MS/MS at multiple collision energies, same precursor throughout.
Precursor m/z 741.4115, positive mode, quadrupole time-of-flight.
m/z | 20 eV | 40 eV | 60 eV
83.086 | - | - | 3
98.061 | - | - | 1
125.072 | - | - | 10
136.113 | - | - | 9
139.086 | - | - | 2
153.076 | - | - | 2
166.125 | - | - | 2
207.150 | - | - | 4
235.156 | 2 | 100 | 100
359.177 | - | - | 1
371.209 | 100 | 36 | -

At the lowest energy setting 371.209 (C20H27N4O3+) is the base peak; at the highest, 235.156 (C12H19N4O+) is.
Which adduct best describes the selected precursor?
[2M+H]+
Main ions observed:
371.209 C20H27N4O3+, 235.156 C12H19N4O+
Proposed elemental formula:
C20H26N4O3
Can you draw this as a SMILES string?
COc1ccc2c(c1)OCCN(C(=O)c1nnn(CC3CCCC3)c1C)C2
Chemical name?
4-[1-(cyclopentylmethyl)-5-methyl-1H-1,2,3-triazole-4-carbonyl]-8-methoxy-2,3,4,5-tetrahydro-1,4-benzoxazepine
